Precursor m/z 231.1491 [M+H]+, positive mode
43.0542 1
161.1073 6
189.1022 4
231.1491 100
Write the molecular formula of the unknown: C14H18N2O
Which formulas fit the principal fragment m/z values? 189.1022 C11H13N2O+, 161.1073 C10H13N2+
What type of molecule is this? Organoheterocyclic compounds / Pyrazolopyridines
Give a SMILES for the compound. CC(C)C(=O)c1c(C(C)C)nn2ccccc12
What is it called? ibudilast
Instrument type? Orbitrap ID-X
Energy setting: NCE 20%
